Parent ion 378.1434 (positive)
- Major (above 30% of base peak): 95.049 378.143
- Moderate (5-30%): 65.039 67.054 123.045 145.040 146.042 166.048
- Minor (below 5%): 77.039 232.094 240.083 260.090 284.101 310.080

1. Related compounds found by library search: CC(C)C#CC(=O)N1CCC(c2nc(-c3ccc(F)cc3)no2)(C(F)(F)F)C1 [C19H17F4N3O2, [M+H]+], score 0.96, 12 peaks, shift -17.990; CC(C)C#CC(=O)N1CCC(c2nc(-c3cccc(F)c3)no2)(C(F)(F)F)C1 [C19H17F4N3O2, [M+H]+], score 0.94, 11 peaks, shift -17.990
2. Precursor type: [M+H]+
3. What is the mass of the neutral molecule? 377.1351
4. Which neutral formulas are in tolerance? C19H18F3N3O2 (+2.7 ppm), C13H29ClFN3O2S2 (-3.3 ppm), C15H25FN3O3PS (+6.1 ppm), C12H15F4N9O (+6.8 ppm); 104 CHNOPSFCl formulas within 10 ppm
5. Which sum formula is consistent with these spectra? C19H18F3N3O2
6. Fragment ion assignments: 284.101 C13H13F3N3O+; 166.048 C6H7F3NO+; 95.049 C6H7O+; 67.054 C5H7+; 65.039 C5H5+
7. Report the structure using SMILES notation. CC(C)C#CC(=O)N1CCC(c2nc(-c3ccccc3)no2)(C(F)(F)F)C1
8. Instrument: Bruker timsTOF Pro 2
9. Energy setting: stepped 20/40/60 eV
10. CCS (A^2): 191.0
